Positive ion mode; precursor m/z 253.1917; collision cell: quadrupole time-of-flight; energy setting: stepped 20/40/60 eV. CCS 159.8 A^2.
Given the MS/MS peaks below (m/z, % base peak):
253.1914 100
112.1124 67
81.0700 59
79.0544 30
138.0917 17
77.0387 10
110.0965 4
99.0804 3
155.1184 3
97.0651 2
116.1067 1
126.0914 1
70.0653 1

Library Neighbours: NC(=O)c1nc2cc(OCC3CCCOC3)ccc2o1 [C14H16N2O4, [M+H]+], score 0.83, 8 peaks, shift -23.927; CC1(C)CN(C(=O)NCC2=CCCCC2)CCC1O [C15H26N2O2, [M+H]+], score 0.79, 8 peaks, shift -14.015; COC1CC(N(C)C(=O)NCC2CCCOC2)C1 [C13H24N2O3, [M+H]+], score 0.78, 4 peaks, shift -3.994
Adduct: [M+H-H2O]+
Formula: C14H26N2O3
Smiles: CN(CC1(O)CCCC1)C(=O)NC1CCCOCC1
